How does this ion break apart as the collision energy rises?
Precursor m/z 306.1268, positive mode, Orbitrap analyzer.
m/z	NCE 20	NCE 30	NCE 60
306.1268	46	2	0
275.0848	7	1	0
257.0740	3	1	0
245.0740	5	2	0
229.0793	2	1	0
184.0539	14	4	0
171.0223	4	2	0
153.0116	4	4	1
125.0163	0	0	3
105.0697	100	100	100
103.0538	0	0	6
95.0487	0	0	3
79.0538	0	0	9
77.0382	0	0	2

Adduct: [M+H]+
Fragments: 184.0539 C7H10N3OS+; 105.0697 C8H9+
Formula: C15H19N3O2S
Smiles: CNC(=O)Cn1c(CO)cnc1SCc1ccccc1C
